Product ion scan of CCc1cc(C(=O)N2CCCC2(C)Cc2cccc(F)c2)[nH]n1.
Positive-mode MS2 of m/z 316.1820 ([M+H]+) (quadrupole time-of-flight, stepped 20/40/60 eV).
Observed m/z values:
- (109.046,0.15) C7H6F+
- (123.056,1.00) C6H7N2O+
- (135.061,0.08) C9H8F+
- (140.082,0.10) C6H10N3O+
- (152.083,0.07) C7H10N3O+
- (177.108,0.03) C12H14F+
- (194.134,0.02) C12H17FN+
- (316.182,0.69) C18H23FN3O+
